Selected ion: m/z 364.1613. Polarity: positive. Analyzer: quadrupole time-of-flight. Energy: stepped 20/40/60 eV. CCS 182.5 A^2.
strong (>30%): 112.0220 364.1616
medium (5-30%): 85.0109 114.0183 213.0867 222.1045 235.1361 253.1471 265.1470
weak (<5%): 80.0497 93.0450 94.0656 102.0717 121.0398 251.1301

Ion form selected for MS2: [M+H]+
Monoisotopic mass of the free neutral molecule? 363.1529
Formula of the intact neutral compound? C17H22FN5OS
What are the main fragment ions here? 222.1045 C11H13FN3O+, 213.0867 C10H14FN2S+, 112.0220 C5H6NS+
Annotation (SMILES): Cc1cnc(C(=O)N(C)CC2CC(F)CN2Cc2scnc2C)cn1
